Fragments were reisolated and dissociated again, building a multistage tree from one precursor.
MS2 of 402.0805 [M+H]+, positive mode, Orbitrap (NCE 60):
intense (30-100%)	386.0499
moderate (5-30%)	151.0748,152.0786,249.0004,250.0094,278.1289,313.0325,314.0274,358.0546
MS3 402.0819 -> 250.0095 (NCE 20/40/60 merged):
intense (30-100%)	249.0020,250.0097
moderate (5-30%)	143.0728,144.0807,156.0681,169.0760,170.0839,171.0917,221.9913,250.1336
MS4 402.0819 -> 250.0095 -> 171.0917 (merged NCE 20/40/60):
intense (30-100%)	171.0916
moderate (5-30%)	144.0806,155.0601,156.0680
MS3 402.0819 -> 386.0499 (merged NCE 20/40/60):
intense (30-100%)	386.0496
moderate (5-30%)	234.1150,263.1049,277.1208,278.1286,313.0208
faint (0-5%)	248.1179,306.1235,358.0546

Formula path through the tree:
C19H21BrN3O2+ -(C8H10NO2)-> C11H11BrN2+ -(Br)-> C11H11N2+
C19H21BrN3O2+ -(CH4)-> C18H17BrN3O2+
Which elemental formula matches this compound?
C19H20BrN3O2
Structure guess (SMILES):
COc1ccc(Nc2cc(C)nc3c(C)cc(Br)c(N)c23)cc1OC
